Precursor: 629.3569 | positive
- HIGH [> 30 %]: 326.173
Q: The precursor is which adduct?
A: [2M+Na]+
Q: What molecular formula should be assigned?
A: C18H25NO3
Q: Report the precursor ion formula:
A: C36H50N2NaO6+
Q: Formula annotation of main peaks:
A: 326.173 C18H25NNaO3+
Q: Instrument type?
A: Bruker timsTOF Pro 2
Q: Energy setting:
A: 60 eV
Q: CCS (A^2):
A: 256.8
